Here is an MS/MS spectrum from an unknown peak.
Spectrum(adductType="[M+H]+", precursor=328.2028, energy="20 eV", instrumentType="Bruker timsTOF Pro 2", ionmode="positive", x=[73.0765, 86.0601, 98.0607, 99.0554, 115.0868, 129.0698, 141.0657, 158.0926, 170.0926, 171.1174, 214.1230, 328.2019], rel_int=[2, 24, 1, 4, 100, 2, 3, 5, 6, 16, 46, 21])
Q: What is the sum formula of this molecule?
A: C19H25N3O2
Q: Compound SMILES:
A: O=C1CCN(C(=O)NCC2CC23CCCc2ccccc23)CCN1
